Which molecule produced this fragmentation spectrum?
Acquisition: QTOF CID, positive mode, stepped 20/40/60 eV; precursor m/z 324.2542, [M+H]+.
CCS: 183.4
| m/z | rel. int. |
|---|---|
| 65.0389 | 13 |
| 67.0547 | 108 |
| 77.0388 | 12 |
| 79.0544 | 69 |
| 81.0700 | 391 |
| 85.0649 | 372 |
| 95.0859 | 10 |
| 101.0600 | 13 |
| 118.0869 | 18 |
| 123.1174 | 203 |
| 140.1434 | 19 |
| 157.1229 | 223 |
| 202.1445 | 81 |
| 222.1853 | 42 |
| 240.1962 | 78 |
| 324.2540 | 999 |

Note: [M+H]+ assumed; M = 324.2542 - 1.0073 = 323.2469 Da.
Searched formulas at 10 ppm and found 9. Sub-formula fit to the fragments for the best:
C12H33N7OS +0.6 ppm, 28%
C19H33NO3 +2.7 ppm, 100%
C17H30FN5 -5.0 ppm, 52%
C13H34N5O2P +5.9 ppm, 46%
C12H30FN7O2 +7.5 ppm, 46%
Alternative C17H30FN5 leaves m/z 157.1229 unexplained; C19H33NO3 annotates it as C9H17O2+.
Since C19H33NO3 explains more fragment intensity than any rival, it was chosen (+2.7 ppm, RDBE 4).
The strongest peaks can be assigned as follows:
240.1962 C14H26NO2+, loss of C5H8O
222.1853 C14H24NO+, loss of C5H10O2
202.1445 C10H20NO3+, loss of C9H14
157.1229 C9H17O2+, loss of C10H17NO
123.1174 C9H15+, loss of C10H19NO3
85.0649 C5H9O+, loss of C14H25NO2
81.0700 C6H9+, loss of C13H25NO3
79.0544 C6H7+, loss of C13H27NO3
67.0547 C5H7+, loss of C14H27NO3
Output: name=N-(1-{bicyclo[2.2.1]heptan-2-yl}ethyl)-3-methyl-2-[(oxolan-2-yl)methoxy]butanamide; formula=C19H33NO3; smiles=CC(C)C(OCC1CCCO1)C(=O)NC(C)C1CC2CCC1C2
